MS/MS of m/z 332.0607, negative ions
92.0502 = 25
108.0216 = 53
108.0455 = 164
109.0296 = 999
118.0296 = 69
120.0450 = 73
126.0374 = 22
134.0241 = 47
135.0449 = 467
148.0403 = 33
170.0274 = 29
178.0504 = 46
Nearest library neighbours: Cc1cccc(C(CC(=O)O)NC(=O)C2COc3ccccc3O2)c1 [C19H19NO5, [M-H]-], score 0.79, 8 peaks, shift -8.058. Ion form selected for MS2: [M-H]-. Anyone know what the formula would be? C16H15NO5S. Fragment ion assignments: 135.0449 C8H7O2-, 120.0450 C7H6NO-, 118.0296 C7H4NO-, 109.0296 C6H5O2-, 108.0216 C6H4O2-. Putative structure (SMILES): O=C(O)CC(NC(=O)C1COc2ccccc2O1)c1cccs1. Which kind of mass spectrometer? Bruker timsTOF Pro 2. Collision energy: 40 eV. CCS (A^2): 179.0.
